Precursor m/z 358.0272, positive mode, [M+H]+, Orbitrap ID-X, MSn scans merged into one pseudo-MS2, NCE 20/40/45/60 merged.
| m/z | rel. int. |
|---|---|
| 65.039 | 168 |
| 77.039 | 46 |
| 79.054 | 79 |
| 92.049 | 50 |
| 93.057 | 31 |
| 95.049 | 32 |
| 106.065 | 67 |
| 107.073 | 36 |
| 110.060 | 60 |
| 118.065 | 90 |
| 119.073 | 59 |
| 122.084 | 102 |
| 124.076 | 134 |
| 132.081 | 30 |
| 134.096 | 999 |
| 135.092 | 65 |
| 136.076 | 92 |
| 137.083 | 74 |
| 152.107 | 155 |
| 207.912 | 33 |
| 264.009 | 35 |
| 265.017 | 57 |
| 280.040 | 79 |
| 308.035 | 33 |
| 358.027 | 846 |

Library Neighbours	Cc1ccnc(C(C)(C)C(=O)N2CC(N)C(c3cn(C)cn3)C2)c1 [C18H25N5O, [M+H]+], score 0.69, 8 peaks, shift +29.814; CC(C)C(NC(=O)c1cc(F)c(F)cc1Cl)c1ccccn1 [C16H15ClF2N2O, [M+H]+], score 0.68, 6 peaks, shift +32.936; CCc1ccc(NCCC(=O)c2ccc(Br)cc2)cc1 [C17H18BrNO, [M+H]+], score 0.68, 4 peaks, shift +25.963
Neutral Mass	357.0202
Formula	C15H14Cl3N3O
Groups	amide, pyridine, aryl chloride
Smiles	Clc1cc(C(=O)Nc2c(C)ccnc2C(C)C)c(Cl)nc1Cl
